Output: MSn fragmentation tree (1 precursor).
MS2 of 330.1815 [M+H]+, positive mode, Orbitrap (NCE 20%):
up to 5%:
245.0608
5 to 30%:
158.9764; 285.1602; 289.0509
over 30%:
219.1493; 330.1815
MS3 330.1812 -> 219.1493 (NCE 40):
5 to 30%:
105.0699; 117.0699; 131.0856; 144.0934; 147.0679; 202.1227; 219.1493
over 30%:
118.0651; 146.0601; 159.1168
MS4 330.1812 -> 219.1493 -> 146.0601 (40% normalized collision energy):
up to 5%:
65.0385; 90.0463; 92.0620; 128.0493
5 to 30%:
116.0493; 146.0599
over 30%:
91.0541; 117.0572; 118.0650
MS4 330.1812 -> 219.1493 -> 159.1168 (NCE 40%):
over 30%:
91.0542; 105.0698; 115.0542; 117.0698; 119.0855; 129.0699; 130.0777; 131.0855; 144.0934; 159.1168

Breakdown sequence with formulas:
C18H24N3O3+ -(C5H5NO2)-> C13H19N2O+ -(C4H11N)-> C9H8NO+
C18H24N3O3+ -(C5H5NO2)-> C13H19N2O+ -(CH4N2O)-> C12H15+
Question: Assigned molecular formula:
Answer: C18H23N3O3
Question: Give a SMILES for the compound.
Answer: NCCCCCc1cccc2c1CN(C1CCC(=O)NC1=O)C2=O
Question: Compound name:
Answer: Lenalidomide-C5-NH2
